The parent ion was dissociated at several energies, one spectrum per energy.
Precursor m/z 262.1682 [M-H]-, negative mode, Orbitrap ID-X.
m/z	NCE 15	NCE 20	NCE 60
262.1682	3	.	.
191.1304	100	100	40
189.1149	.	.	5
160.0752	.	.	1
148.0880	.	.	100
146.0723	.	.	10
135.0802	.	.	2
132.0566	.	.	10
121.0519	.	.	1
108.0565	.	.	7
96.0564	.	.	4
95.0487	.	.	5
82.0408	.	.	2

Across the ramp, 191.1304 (C10H15N4-) is the base peak at the low end and 148.0880 (C8H10N3-) at the high end.
Question: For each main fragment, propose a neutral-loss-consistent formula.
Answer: 191.1304 C10H15N4-, 148.0880 C8H10N3-, 146.0723 C8H8N3-
Question: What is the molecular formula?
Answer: C13H21N5O
Question: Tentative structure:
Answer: CCNC(=O)N1CC(c2n[nH]c(C)n2)C(C2CC2)C1
